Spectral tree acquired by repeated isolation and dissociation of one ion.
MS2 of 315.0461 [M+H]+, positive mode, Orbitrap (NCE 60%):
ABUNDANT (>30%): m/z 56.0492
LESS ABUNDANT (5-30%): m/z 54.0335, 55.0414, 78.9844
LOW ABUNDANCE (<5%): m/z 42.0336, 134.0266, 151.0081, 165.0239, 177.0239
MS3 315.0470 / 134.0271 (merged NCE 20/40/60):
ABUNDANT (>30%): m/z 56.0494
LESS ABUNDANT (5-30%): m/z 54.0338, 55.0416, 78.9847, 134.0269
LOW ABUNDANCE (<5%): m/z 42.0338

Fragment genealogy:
C12H15N2O4S2+, minus C8H7NO2S gives C4H8NO2S+
formula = C12H14N2O4S2
smiles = COc1cccc2sc(OC3CN(S(C)(=O)=O)C3)nc12
